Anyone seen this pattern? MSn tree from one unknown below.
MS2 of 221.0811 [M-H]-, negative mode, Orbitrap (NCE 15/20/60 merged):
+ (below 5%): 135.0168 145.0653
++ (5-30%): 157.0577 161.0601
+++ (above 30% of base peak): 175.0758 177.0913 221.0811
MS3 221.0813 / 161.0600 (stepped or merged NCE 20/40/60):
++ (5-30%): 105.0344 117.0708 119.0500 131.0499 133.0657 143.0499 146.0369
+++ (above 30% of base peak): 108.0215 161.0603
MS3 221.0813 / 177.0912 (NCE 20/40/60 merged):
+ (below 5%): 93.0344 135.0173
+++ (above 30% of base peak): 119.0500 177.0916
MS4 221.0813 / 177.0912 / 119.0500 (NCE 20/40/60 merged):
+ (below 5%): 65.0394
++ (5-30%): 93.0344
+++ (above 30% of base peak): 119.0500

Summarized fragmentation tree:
C12H13O4-, minus C2H4O2 gives C10H9O2-
C12H13O4-, minus CO2 gives C11H13O2-, minus C3H6O gives C8H7O-
Q: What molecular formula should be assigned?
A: C12H14O4
Q: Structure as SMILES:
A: O=C(O)C1(c2ccc(O)cc2)CCOCC1
